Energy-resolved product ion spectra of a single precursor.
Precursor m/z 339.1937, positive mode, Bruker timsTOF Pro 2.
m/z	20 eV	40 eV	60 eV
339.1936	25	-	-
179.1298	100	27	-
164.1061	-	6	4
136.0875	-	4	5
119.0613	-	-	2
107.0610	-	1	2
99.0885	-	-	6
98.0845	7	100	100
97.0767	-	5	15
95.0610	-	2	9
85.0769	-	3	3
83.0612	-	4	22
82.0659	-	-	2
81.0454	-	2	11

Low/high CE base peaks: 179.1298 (C9H15N4+) / 98.0845 (C5H10N2+).
1. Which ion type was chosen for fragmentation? [M+H]+
2. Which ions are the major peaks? 179.1298 C9H15N4+; 98.0845 C5H10N2+; 97.0767 C5H9N2+; 83.0612 C4H7N2+; 81.0454 C4H5N2+
3. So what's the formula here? C18H22N6O
4. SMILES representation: Cc1ccc(-c2noc(CN3CCN(Cc4ccn[nH]4)CC3)n2)cc1
